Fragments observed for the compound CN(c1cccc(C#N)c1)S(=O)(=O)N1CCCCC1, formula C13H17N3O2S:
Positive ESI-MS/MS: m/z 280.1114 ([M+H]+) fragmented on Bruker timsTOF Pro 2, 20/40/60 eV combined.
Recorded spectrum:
# +++, 30-100%
84.0811 131.0613 148.0437
# ++, 5-30%
102.0345 104.0502 216.1503 77.0385 280.1121 86.0962
# +, 0-5%
70.0653 150.0411 75.0229 130.0408
